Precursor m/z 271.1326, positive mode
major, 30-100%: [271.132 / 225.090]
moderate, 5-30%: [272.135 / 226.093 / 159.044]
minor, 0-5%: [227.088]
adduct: [M+H]+
candidate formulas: C9H22N2O5S (+1.4 ppm), C12H19ClN4O (+2.2 ppm), C10H24ClN2O2P (-4.0 ppm), C10H23O6P (+7.8 ppm); 24 CHNOPSFCl formulas within 10 ppm
formula: C12H19ClN4O
fragments: 225.090 C10H14ClN4+; 159.044 C5H8ClN4+
neutral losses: C2H6O (ethanol) to 225.090
smiles: CCOC1CCCC1Nc1ncc(Cl)c(NC)n1
instrument: Bruker timsTOF Pro 2
collision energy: 20 eV
ccs: 160.8
